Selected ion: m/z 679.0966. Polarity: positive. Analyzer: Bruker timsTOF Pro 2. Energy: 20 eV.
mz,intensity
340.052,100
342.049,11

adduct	[2M+H]+
formula	C14H14ClN3O3S
fragments	340.052 C14H15ClN3O3S+
